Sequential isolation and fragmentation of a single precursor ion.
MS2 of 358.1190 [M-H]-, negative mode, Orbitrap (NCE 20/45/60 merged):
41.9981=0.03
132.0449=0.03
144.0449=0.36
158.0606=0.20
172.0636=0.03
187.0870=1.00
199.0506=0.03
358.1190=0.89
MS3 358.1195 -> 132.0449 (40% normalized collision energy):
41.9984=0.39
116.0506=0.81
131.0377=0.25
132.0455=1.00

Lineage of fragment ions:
C21H16N3O3- -(C13H10N2O2)-> C8H6NO-
1. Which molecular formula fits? C21H17N3O3
2. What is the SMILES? O=C(c1c[nH]c(=O)c2ccccc12)N1CCC2(C1)C(=O)Nc1ccccc12
